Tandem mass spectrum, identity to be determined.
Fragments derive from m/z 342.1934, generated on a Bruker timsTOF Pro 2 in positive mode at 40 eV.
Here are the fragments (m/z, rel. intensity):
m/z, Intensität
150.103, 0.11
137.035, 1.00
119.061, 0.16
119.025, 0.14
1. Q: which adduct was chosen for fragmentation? [M+H]+
2. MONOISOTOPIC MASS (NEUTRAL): 341.1852
3. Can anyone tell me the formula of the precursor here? C18H24N5O2+
4. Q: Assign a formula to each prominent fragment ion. 137.035 C6H5N2O2+, 119.061 C7H7N2+, 119.025 C6H3N2O+
5. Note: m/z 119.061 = C7H7N2+
6. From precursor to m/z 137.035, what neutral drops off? C12H19N3
7. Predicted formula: C18H23N5O2
8. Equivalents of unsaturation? 10
9. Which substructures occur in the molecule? urea; pyridine; pyrazole; alkyne
10. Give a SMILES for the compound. C#CCn1cc(CN(C)C(=O)Nc2ccc(OCC(C)C)nc2)cn1
